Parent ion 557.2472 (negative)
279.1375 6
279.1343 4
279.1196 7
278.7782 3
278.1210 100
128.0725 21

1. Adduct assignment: [2M-H]-
2. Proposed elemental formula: C15H18FNO3
3. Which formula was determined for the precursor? C30H35F2N2O6-
4. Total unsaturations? 7
5. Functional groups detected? carboxylic acid, amide, benzene ring, aryl fluoride
6. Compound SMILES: O=C(CCc1ccc(F)cc1)NC1CCC(C(=O)O)C1
7. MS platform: Bruker timsTOF Pro 2
8. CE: 40 eV
9. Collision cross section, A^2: 230.9
